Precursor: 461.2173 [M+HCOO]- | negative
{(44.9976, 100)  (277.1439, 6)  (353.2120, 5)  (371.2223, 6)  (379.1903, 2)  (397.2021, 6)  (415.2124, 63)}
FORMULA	C24H32O6
PRECURSOR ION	C25H33O8-
FRAGMENTS	415.2124 C24H31O6-; 397.2021 C24H29O5-; 371.2223 C23H31O4-; 353.2120 C23H29O3-; 277.1439 C16H21O4-
CLASS	Lipids and lipid-like molecules / Steroids and steroid derivatives
NP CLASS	Terpenoids / Steroids
SMILES	CC12CCC(O)CC1CCC1C2C(=O)C(O)C2(C)C(c3ccc(=O)oc3)CCC12O
REPORTED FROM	Bufo gargarizans, Bufo bufo
INSTRUMENT	Orbitrap ID-X
COLLISION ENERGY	30% (normalized)
